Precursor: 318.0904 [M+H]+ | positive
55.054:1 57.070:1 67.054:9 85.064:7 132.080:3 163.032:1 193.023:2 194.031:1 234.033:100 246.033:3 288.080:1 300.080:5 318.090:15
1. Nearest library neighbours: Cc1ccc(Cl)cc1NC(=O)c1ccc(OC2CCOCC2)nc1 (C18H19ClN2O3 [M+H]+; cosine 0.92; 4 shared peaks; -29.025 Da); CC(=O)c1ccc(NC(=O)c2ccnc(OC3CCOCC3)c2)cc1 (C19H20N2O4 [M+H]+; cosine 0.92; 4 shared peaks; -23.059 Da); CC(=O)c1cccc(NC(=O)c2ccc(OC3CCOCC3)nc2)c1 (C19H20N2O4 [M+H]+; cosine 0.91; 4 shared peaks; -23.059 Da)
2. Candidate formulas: C15H15N3O3S (-0.9 ppm), C9H14F3N3O6 (-1.1 ppm), C8H18ClFN5O3P (+3.6 ppm), C15H13ClFN5 (-3.9 ppm), C15H18ClF2NS (+4.6 ppm); 30 CHNOPSFCl formulas within 5 ppm
3. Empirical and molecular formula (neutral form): C15H15N3O3S
4. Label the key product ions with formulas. 300.080 C15H14N3O2S+, 246.033 C11H8N3O2S+, 234.033 C10H8N3O2S+, 85.064 C5H9O+, 67.054 C5H7+
5. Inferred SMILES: Cn1c(=O)n(CC2CCCO2)c(=O)c2c3cccnc3sc21
6. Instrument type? Orbitrap ID-X
7. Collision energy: NCE 30%
